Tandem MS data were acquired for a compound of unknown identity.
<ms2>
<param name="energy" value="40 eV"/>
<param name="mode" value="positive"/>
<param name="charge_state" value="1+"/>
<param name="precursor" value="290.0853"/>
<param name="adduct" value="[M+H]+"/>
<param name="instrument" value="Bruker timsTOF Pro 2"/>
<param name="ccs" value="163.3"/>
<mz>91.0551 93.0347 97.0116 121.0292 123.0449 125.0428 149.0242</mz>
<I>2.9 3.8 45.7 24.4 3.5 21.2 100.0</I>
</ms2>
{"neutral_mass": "289.0773", "fragments": "149.0242 C8H5O3+; 125.0428 C7H9S+; 121.0292 C7H5O2+; 97.0116 C5H5S+; 93.0347 C6H5O+", "formula": "C15H15NO3S", "groups": "amide, benzene ring, thiophene", "smiles": "CC(Cc1cccs1)NC(=O)c1ccc2c(c1)OCO2"}
